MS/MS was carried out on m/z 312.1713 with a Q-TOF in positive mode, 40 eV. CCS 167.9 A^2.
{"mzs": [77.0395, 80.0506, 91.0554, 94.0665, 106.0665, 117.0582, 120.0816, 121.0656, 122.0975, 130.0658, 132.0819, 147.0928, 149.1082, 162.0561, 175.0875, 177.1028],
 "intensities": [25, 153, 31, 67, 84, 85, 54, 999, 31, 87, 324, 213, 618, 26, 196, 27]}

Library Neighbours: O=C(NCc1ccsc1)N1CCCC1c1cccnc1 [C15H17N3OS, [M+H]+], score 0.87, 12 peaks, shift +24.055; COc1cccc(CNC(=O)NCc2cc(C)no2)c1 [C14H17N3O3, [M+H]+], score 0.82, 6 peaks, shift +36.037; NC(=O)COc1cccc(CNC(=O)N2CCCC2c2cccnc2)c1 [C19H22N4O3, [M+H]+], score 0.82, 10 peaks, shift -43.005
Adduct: [M+H]+
Formula: C18H21N3O2
Precursor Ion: C18H22N3O2+
Fragments: 175.0875 C10H11N2O+; 149.1082 C9H13N2+; 147.0928 C9H11N2+; 132.0819 C9H10N+; 121.0656 C8H9O+
Groups: methoxy; urea; benzene ring; pyridine; pyrrolidine
Name: N-[(4-methoxyphenyl)methyl]-2-(pyridin-3-yl)pyrrolidine-1-carboxamide
Smiles: COc1ccc(CNC(=O)N2CCCC2c2cccnc2)cc1
